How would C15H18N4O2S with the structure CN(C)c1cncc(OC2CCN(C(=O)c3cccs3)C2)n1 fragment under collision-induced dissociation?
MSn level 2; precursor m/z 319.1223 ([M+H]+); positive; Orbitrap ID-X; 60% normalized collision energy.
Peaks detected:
MZ | rel_int | label
110.990 | 100 | C5H3OS+
140.082 | 18 | C6H10N3O+
97.063 | 6 | C4H7N3+
112.087 | 4 | C5H10N3+
122.071 | 3 | C6H8N3+
95.060 | 3 | C5H7N2+
96.044 | 2 | C5H6NO+
85.076 | 2 | 
